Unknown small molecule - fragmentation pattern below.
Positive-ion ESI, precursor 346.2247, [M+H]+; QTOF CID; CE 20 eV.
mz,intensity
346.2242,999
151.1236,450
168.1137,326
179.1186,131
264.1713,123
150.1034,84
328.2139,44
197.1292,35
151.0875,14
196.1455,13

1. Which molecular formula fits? C18H27N5O2
2. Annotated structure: CCc1nn(C)c(CC)c1CC(=O)NC1CCOC1c1cnn(C)c1
